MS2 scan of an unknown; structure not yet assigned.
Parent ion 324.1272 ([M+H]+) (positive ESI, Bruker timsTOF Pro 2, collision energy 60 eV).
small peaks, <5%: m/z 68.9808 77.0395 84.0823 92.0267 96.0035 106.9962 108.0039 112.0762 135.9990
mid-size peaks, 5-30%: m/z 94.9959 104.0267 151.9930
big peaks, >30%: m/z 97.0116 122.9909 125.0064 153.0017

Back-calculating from [M+H]+, 324.1272 - 1.0073 yields a neutral mass of 323.1199 Da.
The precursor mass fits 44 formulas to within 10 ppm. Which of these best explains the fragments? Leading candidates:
C16H21NO4S +2.5 ppm, 100%
C14H18FN5OS -5.2 ppm, 68%
C10H22N5O3PS +5.7 ppm, 96%
C9H18FN7O3S +7.2 ppm, 96%
C11H19F2N5O2S -8.8 ppm, 96%
C16H21NO4S explains the most fragment signal, so it is taken as the formula (+2.5 ppm, 7 rings plus double bonds).
Going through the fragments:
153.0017 C7H5O2S+, loss of C9H17NO2
125.0064 C6H5OS+, loss of C10H17NO3
122.9909 C6H3OS+, loss of C10H19NO3
97.0116 C5H5S+, loss of C11H17NO4
94.9959 C5H3S+, loss of C11H19NO4
This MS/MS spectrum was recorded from c1cc(C(=O)N2CCC(C)(C(=O)O)C2)ccc1S(=O)C(C)C, which has the formula C16H21NO4S.
